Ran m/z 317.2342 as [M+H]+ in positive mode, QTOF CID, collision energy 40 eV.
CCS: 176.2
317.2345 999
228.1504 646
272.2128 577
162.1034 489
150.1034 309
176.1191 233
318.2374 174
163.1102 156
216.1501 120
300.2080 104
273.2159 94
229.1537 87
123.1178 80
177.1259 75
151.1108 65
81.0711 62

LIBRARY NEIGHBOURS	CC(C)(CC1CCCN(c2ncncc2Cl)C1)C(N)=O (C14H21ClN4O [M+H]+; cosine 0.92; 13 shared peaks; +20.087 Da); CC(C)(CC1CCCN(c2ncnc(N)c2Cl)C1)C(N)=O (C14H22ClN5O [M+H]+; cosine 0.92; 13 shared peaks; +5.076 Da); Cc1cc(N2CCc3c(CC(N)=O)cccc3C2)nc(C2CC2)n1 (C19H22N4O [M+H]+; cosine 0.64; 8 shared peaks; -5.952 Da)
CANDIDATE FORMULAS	C15H29FN4O2 (-1.7 ppm), C18H28N4O (+1.9 ppm), C17H33ClN2O (-3.9 ppm), C13H28F4N4 (+6.1 ppm); 10 CHNOPSFCl formulas within 10 ppm
FORMULA	C18H28N4O
FRAGMENTS	300.2080 C18H26N3O+; 272.2128 C17H26N3+; 228.1504 C14H18N3+; 216.1501 C13H18N3+; 176.1191 C10H14N3+; 162.1034 C9H12N3+; 150.1034 C8H12N3+; 123.1178 C9H15+
GROUPS	amide; piperidine; pyrimidine
SMILES	CC(C)(CC1CCCN(c2ncnc3c2CCCC3)C1)C(N)=O
NAME	2,2-dimethyl-3-[1-(5,6,7,8-tetrahydroquinazolin-4-yl)piperidin-3-yl]propanamide
